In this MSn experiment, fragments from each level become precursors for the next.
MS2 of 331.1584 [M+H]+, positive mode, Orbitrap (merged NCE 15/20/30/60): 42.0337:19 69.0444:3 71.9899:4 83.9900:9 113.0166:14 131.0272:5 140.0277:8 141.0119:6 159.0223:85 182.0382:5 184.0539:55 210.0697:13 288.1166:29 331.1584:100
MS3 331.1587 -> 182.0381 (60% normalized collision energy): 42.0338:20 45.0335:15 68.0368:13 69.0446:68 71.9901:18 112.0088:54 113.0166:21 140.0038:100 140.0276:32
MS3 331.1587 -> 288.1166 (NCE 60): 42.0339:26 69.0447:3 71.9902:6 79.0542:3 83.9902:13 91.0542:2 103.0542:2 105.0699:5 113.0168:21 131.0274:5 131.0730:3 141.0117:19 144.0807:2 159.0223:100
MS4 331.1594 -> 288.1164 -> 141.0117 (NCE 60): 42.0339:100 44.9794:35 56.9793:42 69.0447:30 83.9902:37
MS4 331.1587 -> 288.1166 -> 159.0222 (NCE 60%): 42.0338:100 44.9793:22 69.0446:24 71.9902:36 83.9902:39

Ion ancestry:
C17H23N4OS+ -(C10H15N)-> C7H8N3OS+
C17H23N4OS+ -(C2H5N)-> C15H18N3OS+ -(C10H13N)-> C5H5N2OS+
1. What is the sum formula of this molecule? C17H22N4OS
2. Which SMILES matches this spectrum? CNc1nc(C(=O)N2CCN(c3cccc(C)c3C)CC2)cs1
